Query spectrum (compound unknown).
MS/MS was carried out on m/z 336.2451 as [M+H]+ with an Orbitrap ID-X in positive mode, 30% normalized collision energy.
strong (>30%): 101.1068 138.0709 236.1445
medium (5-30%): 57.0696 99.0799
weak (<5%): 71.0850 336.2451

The [M+H]+ assignment implies a neutral mass of 336.2451 - 1.0073 = 335.2378 Da.
With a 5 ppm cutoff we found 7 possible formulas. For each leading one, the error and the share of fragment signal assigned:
C19H30FN3O +1.6 ppm, 100%
C16H31F2N3O2 -1.8 ppm, 57%
C11H29N9O3 -4.5 ppm, 32%
C22H29N3 +5.0 ppm, 23%
best_formula=C19H30FN3O ppm_error=+1.6 rdbe=6
Peak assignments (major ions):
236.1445 C14H19FNO+, loss of C5H12N2
138.0709 C8H9FN+, loss of C11H22N2O
101.1068 C5H13N2+, loss of C14H18FNO
99.0799 C6H11O+, loss of C13H20FN3
71.0850 C5H11+, loss of C14H20FN3O
57.0696 C4H9+, loss of C15H22FN3O; butyl cation
Substructures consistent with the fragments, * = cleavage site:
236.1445 *C(CNC(=O)CC(C)(C)C)c1ccc(F)cc1
138.0709 *NCC(*)c1ccc(F)cc1
101.1068 *N1CCN(C)CC1
99.0799 *C(=O)CC(C)(C)C
It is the C19H30FN3O compound drawn as CN1CCN(C(CNC(=O)CC(C)(C)C)c2ccc(F)cc2)CC1.
